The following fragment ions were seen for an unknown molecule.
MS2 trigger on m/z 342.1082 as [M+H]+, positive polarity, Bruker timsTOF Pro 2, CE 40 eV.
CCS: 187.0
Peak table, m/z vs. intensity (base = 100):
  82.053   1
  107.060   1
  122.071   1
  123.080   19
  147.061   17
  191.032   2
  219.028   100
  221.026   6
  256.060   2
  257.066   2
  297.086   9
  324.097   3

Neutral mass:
341.0998
What's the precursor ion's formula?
C18H17FN3OS+
Annotate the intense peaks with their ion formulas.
219.028 C12H8FOS+
What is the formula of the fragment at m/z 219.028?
C12H8FOS+
Neutral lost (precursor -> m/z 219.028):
C6H9N3
Molecular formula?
C18H16FN3OS
Rings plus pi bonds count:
12
Detected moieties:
amide, benzene ring, thiophene, pyrimidine, aryl fluoride
Translate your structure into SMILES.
Cc1nccc(CNC(=O)c2cc(-c3ccc(F)cc3)c(C)s2)n1
